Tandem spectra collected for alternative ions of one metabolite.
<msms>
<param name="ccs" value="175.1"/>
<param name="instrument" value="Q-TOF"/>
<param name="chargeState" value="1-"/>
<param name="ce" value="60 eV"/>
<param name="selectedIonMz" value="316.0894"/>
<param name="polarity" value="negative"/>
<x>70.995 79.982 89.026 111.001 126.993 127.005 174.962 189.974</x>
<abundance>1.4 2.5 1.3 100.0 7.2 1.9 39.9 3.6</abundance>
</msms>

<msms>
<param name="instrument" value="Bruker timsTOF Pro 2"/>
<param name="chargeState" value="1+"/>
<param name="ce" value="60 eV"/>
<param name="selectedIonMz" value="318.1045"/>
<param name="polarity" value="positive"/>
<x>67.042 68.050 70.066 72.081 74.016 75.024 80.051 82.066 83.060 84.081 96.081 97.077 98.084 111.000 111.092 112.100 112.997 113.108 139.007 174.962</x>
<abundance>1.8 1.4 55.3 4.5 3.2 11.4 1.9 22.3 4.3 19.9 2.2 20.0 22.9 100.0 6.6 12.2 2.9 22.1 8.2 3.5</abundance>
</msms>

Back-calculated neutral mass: 317.0967 from 316.0894 as [M-H]-, 317.0972 from 318.1045 as [M+H]+.
- What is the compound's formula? C13H20ClN3O2S
- Which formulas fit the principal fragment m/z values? from the [M-H]- precursor, 189.974 C6H5ClNO2S-, 174.962 C6H4ClO2S-, 111.001 C6H4Cl-
- Proposed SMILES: C1CN(C)C(CNS(=O)(=O)c2ccc(Cl)cc2)CN1C
